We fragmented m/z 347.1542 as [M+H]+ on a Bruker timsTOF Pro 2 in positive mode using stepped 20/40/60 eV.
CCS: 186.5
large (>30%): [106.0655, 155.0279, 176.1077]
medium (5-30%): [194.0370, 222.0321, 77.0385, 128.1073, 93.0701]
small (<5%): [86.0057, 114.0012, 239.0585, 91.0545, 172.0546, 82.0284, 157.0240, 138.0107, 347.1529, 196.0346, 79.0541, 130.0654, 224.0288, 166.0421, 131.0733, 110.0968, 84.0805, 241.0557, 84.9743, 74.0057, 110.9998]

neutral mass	346.1463
candidate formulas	C11H28Cl2N6S (-1.1 ppm), C17H22N4O2S (+1.7 ppm), C15H21F3N4S (+8.7 ppm); 70 CHNOPSFCl formulas within 10 ppm
formula	C17H22N4O2S
precursor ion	C17H23N4O2S+
fragments	176.1077 C11H14NO+, 172.0546 C6H10N3OS+, 155.0279 C6H7N2OS+, 106.0655 C7H8N+, 93.0701 C7H9+, 91.0545 C7H7+, 77.0385 C6H5+
smiles	CCCC(=O)Nc1ccc(CNC(=O)c2c(C)nsc2NC)cc1
